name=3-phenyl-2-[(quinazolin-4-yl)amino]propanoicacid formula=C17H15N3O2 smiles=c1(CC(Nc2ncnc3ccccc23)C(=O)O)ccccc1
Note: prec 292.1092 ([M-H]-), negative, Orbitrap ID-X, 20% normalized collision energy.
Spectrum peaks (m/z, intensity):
m=91.0545;h=7 = C7H7-
m=144.0555;h=74 = C8H6N3-
m=156.0555;h=8 = C9H6N3-
m=157.0632;h=83 = C9H7N3-
m=248.1175;h=100 = C16H14N3-
m=292.1071;h=29 = C17H14N3O2-
